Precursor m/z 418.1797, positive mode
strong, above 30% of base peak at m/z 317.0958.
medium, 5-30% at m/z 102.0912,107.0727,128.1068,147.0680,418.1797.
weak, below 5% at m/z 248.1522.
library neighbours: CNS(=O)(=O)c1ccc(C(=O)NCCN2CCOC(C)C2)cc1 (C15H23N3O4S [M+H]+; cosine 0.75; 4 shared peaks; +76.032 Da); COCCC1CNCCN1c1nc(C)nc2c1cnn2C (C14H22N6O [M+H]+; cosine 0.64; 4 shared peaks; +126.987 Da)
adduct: [M+H]+
formula: C21H27N3O4S
precursor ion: C21H28N3O4S+
smiles: CC1CN(CCNC(=O)c2cccc(S(=O)(=O)N(C)c3ccccc3)c2)CCO1
instrument: Orbitrap ID-X
collision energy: NCE 30%
